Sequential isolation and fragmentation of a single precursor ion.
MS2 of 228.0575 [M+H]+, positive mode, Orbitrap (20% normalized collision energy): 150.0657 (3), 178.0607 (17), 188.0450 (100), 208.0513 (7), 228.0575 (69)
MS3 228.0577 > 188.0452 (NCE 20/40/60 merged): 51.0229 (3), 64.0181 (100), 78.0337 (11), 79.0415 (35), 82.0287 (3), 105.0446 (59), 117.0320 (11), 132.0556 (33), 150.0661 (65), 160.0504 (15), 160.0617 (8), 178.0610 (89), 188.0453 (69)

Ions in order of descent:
C9H8F2N3O2+ -(F2H2)-> C9H6N3O2+
{"formula": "C9H7F2N3O2", "smiles": "Cn1ncc2nc(C(F)F)c(C(=O)O)cc21"}
